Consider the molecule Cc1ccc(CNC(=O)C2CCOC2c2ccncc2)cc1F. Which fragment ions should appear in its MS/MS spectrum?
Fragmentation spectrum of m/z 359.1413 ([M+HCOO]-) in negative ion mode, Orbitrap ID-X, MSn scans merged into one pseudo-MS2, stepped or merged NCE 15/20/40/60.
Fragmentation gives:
**strong (30-100%)** 44.998	120.045 [C7H6NO-]	206.099 [C12H13FNO-]	285.104 [C16H14FN2O2-]	313.136 [C18H18FN2O2-]
**medium (5-30%)** 41.003 [C2HO-]	109.046 [C7H6F-]	118.066 [C8H8N-]
